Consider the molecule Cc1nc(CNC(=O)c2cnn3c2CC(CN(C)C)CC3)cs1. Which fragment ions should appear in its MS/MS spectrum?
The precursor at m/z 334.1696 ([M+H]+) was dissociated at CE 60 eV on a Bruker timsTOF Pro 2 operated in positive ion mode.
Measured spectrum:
dominant (> 30 %): [121.0651,161.0715]
intermediate (5–30 %): [77.0388,79.0544,91.0542,92.0500,93.0567,106.0659,116.0498,118.0531,119.0607,132.0681,133.0754,135.0931,163.0869,188.1199]
